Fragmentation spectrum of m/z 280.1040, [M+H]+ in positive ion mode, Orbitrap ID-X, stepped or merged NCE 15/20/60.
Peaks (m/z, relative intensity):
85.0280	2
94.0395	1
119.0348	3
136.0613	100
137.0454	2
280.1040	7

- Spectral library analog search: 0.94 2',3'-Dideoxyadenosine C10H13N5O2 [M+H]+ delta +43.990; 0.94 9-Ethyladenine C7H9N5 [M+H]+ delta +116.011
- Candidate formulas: C11H13N5O4 (-0.1 ppm), C9H15F2N5OS (+0.7 ppm), C8H14FN5O5 (-4.2 ppm), C6H13F4N5O3 (+4.6 ppm), C10H17NO8 (+4.7 ppm); 13 CHNOPSFCl formulas within 5 ppm
- Determine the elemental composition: C11H13N5O4
- Precursor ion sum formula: C11H14N5O4+
- Annotate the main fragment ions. 136.0613 C5H6N5+
- Substructure-indicative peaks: 136.0613 = protonated adenine
- Into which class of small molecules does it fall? Organoheterocyclic compounds > Imidazopyrimidines
- Compound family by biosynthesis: Carbohydrates / Nucleosides
- What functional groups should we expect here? alcohol, imidazole, pyrimidine
- Proposed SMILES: C=C1OC(CO)(n2cnc3c(N)ncnc32)C(O)C1O
- Name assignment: decoyinine
- In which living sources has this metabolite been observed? Streptomyces angustmyceticus
